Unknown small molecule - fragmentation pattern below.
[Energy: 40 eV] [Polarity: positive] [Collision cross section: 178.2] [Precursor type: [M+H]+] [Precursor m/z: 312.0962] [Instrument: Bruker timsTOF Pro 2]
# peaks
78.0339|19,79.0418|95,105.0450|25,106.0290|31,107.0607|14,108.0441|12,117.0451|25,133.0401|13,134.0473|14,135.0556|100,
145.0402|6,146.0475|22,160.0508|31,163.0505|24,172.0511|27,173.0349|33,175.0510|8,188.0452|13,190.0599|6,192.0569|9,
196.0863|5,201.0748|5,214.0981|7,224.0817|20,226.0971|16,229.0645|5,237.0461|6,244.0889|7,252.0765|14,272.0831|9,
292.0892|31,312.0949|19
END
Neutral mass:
311.0882
Ion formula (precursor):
C14H13F3N3O2+
Assigned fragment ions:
173.0349 C9H5N2O2+, 135.0556 C7H7N2O+, 79.0418 C5H5N+
Give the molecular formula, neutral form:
C14H12F3N3O2
Functional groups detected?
amide; pyridine; trifluoromethyl
Write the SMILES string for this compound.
O=C(NC1(CC(F)(F)F)CC1)c1coc(-c2cccnc2)n1
